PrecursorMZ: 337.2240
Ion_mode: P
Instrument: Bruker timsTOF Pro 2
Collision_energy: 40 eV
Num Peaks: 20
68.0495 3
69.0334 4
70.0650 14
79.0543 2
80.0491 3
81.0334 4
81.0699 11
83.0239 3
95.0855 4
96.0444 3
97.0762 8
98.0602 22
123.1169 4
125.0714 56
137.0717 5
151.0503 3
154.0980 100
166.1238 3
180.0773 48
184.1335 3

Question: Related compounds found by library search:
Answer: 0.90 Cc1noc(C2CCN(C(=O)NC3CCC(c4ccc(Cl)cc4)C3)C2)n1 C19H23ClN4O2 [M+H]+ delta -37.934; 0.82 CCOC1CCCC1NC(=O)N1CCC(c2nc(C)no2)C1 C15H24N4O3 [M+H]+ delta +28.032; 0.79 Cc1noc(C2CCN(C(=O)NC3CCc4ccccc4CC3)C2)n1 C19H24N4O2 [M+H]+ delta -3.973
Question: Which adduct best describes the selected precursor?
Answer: [M+H]+
Question: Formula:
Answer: C17H28N4O3
Question: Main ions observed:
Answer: 180.0773 C8H10N3O2+; 154.0980 C7H12N3O+; 125.0714 C6H9N2O+
Question: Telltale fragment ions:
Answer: 70.0650 = pyrrolinium (proline/pyrrolidine immonium)
Question: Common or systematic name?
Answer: 3-(3-methyl-1,2,4-oxadiazol-5-yl)-N-{[2-(propan-2-yl)oxan-4-yl]methyl}pyrrolidine-1-carboxamide
Question: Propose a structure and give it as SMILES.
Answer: Cc1noc(C2CCN(C(=O)NCC3CCOC(C(C)C)C3)C2)n1
